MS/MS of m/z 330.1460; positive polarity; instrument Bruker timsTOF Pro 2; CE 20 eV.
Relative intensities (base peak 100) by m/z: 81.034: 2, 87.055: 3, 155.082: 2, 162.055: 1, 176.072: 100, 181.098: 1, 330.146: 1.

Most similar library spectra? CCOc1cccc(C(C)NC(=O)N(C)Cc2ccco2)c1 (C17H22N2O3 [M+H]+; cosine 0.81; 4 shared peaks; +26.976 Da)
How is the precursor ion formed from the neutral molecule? [M+H]+
Formulas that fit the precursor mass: C9H21ClFN7O3 (+2.7 ppm), C17H19N3O4 (+3.5 ppm), C11H28N3O2PS2 (+8.1 ppm), C14H20F5NO2 (-8.2 ppm), C10H24FN5O2S2 (+9.7 ppm); 46 CHNOPSFCl formulas within 10 ppm
Give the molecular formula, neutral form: C17H19N3O4
Identify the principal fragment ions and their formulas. 176.072 C10H10NO2+, 87.055 C3H7N2O+
In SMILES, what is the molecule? CC(NC(=O)N(C)Cc1ccco1)c1ccc2c(c1)NC(=O)CO2
